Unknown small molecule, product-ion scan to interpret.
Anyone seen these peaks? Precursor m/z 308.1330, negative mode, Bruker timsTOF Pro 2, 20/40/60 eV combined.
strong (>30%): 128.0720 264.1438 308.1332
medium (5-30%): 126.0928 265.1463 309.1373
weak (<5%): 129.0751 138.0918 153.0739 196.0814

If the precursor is [M-H]-, then M = 308.1330 + 1.0073 = 309.1403 Da.
Exam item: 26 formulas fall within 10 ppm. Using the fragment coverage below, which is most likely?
C16H23NO3S +1.3 ppm, 80%
C13H24FNO4S -2.4 ppm, 81%
C11H18F3N5O2 -3.2 ppm, 58%
Rather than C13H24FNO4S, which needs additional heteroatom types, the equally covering C16H23NO3S is selected (+1.3 ppm, RDBE 6).
Main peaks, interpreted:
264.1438 C15H22NOS-, loss of carbon dioxide (CO2)
128.0720 C6H10NO2-, loss of C10H12OS
126.0928 C7H12NO-, loss of C9H10O2S
Fragment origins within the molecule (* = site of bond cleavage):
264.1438 *C1CCCN(C(=O)CCCc2cc(C)sc2C)C1
128.0720 *N1CCCC(C(=O)O)C1
126.0928 *CC(=O)N1CCCC(*)C1
Verdict: 1-[4-(2,5-dimethylthiophen-3-yl)butanoyl]piperidine-3-carboxylic acid, formula C16H23NO3S, SMILES Cc1cc(CCCC(=O)N2CCCC(C(=O)O)C2)c(C)s1.
